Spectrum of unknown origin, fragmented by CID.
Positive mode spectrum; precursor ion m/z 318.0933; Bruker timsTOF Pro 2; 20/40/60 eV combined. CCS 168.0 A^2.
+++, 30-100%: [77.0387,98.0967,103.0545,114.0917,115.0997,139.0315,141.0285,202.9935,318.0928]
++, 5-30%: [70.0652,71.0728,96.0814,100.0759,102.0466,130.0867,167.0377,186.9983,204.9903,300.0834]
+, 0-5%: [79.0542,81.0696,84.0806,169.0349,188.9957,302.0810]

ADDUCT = [M+H]+
NEUTRAL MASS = 317.0852
FRAGMENTS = 202.9935 C8H8ClO2S+; 139.0315 C8H8Cl+; 115.0997 C6H13NO+; 114.0917 C6H12NO+; 103.0545 C8H7+; 98.0967 C6H12N+; 77.0387 C6H5+; 70.0652 C4H8N+
FORMULA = C14H20ClNO3S
RDBE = 5
SMILES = Cc1cc(S(=O)(=O)N2CC(C)OC(C)C2)c(C)cc1Cl
